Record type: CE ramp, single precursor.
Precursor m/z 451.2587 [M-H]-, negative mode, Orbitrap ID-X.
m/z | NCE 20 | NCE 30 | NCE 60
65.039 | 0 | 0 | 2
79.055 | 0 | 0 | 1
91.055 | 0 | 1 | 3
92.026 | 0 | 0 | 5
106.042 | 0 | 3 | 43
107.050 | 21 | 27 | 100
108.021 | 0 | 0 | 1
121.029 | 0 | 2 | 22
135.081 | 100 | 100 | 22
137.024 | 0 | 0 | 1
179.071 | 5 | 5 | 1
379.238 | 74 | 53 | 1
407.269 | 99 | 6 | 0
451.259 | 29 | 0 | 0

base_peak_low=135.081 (C9H11O-); base_peak_high=107.050 (C7H7O-)
formula	C27H36N2O4
smiles	C(=O)(Cc1ccc(C(=O)O)c(OCC)c1)NC(CC(C)C)c1ccccc1N1CCCCC1
name	Repaglinide
reported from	Salvia regla
